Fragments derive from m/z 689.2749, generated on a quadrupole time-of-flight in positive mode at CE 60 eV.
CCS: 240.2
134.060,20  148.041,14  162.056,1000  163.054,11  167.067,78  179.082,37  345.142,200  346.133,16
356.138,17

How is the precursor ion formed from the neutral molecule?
[2M+H]+
Which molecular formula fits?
C19H18F2N2O2
Annotation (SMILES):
CNC(=O)c1cccc(C(=O)N2CCCC2c2ccc(F)c(F)c2)c1
